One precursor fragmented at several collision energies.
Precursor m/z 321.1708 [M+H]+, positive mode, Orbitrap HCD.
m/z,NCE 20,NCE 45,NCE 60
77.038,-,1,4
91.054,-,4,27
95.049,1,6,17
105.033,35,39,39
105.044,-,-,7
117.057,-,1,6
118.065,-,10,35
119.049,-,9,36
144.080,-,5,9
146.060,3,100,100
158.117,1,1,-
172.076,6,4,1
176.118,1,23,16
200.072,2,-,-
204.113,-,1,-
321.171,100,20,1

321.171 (C19H21N4O+) is most intense at low collision energy but is overtaken by 146.060 (C9H8NO+) at high collision energy.
Fragments	176.118 C10H14N3+, 146.060 C9H8NO+, 118.065 C8H8N+, 91.054 C7H7+
Formula	C19H20N4O
Smiles	CC(C)(C)c1cn2nc(C(=O)N3Cc4ccccc4C3)ccc2n1
